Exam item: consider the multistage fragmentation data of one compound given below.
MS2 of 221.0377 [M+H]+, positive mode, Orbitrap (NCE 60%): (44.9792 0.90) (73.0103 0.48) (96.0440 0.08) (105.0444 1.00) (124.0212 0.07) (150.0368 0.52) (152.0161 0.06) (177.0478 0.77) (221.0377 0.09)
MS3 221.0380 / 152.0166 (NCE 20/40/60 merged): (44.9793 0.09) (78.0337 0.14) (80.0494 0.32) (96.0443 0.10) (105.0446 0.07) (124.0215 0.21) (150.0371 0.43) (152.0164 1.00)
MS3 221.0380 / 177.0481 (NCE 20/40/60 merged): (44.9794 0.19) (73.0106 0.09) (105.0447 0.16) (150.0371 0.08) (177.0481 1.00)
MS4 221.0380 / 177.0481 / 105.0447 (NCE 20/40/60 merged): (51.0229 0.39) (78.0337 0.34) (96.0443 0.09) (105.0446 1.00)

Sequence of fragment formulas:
C10H9N2O2S+, minus CO2 gives C9H9N2S+
Q: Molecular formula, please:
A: C10H8N2O2S
Q: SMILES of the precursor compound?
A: Cc1nc(-c2cccnc2)sc1C(=O)O
